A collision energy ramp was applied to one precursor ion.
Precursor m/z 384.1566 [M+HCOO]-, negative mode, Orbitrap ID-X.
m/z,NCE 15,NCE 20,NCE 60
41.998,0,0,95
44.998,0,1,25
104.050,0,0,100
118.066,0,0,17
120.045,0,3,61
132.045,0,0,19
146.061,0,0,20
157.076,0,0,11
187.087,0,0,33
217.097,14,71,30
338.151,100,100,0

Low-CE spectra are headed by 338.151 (C19H20N3O3-); high-CE spectra are headed by 104.050 (C7H6N-).
Q: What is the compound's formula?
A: C19H21N3O3
Q: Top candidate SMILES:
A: O=C(NC(Cc1cccnc1)C(=O)NC1CCOC1)c1ccccc1
